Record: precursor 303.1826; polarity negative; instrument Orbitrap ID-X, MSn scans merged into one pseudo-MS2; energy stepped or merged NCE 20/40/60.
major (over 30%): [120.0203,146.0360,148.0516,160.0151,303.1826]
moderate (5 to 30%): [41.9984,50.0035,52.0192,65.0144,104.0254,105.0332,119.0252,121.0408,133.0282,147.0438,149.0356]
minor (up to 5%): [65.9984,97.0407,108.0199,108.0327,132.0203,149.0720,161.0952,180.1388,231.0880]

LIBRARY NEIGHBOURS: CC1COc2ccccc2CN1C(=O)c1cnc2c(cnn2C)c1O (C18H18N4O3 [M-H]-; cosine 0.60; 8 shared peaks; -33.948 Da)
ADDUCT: [M-H]-
NEUTRAL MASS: 304.1899
FORMULA: C16H24N4O2
GROUPS: amide, pyrazole
SMILES: Cc1nn2cc[nH]c(=O)c2c1C(=O)N(CC(C)C)CC(C)C
